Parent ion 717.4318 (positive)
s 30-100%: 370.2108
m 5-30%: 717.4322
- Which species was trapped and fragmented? [2M+Na]+
- Based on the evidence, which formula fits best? C19H29N3O3
- Major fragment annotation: 370.2108 C19H29N3NaO3+
- Which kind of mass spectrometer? Bruker timsTOF Pro 2
- Which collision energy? 20 eV
- CCS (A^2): 265.8
